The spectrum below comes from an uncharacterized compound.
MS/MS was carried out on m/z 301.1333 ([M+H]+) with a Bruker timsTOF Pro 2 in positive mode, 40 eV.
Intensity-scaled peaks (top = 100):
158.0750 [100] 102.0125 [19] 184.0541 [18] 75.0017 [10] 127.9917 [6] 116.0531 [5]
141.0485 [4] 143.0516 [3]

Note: [M+H]+ assumed; M = 301.1333 - 1.0073 = 300.1260 Da.
Taking C12H20N4O3S from the 37 candidates at 10 ppm (+1.4 ppm error, RDBE 5).
Peak-by-peak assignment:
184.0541 C7H10N3OS+, loss of C5H11NO2
158.0750 C6H12N3S+, loss of C6H9NO3
141.0485 C6H9N2S+, loss of C6H12N2O3
127.9917 C3H2N3OS+, loss of C9H19NO2
102.0125 C2H4N3S+, loss of C10H17NO3
Pretty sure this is CC(C)(C)c1nnc(NC(=O)NC2(CO)CCOC2)s1 - formula checks out as C12H20N4O3S.
